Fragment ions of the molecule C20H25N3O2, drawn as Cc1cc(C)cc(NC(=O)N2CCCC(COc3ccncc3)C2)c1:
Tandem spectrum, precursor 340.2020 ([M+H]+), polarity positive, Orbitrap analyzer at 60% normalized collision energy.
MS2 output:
44.049 <1.00> "C2H6N+", 56.049 <0.03> "C3H6N+", 69.070 <0.13> "C5H9+", 70.065 <0.02> "C4H8N+", 81.070 <0.02> "C6H9+", 98.096 <0.29> "C6H12N+"
160.075 <0.18> "C10H10NO+", 189.102 <0.03> "C11H13N2O+"
